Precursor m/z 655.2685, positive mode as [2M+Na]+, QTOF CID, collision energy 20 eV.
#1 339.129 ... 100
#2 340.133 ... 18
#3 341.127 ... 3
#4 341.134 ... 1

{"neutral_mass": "316.1399", "formula": "C15H19F3N2O2", "rdbe": "6"}
